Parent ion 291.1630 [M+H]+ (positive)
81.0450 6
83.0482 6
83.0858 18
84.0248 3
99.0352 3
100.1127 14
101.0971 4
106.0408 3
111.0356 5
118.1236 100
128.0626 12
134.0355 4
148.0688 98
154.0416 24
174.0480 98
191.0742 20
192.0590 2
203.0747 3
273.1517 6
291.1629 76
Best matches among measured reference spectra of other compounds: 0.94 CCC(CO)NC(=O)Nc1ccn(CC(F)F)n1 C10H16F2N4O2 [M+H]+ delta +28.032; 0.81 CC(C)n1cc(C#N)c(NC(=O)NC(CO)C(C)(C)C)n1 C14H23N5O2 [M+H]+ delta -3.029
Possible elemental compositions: C13H24FN2O2P (-0.8 ppm), C12H20F2N4O2 (+1.0 ppm), C10H19F5N4 (+9.4 ppm), C14H23FO5 (+9.6 ppm); 16 CHNOPSFCl formulas within 10 ppm
Which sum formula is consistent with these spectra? C12H20F2N4O2
Write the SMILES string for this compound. c1cn(CC(F)F)nc1NC(=O)NC(CO)C(C)(C)C
Instrument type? Bruker timsTOF Pro 2
Collision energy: 20/40/60 eV combined
Collision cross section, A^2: 167.6
